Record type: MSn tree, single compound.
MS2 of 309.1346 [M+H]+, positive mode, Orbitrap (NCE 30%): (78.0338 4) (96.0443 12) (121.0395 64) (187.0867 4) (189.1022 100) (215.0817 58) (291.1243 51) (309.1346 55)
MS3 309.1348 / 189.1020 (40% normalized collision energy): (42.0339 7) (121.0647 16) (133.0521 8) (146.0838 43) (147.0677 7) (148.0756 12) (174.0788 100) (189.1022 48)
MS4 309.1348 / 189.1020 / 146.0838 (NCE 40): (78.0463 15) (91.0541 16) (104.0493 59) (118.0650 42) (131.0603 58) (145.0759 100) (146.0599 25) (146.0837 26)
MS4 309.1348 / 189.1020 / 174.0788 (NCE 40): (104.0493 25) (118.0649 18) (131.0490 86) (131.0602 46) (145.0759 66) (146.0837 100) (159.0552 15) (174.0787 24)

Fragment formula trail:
C17H17N4O2+, minus C6H4N2O gives C11H13N2O+, minus C2H3O gives C9H10N2+
C17H17N4O2+, minus C6H4N2O gives C11H13N2O+, minus CH3 gives C10H10N2O+
- What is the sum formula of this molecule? C17H16N4O2
- Top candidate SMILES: COc1ccc(-c2cc(C(=O)Nc3ccccn3)n(C)n2)cc1
- Name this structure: EiM08-38451
